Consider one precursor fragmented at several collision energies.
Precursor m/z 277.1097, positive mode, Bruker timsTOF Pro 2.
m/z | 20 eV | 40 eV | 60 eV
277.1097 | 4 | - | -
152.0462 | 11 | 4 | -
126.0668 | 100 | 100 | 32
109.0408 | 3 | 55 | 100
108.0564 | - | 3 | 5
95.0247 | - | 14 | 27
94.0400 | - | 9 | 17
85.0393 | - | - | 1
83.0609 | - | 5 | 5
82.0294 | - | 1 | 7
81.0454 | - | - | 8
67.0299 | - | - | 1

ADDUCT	[M+H]+
FORMULA	C13H13FN4O2
SMILES	COc1nccc(NC(=O)NCc2cccc(F)c2)n1
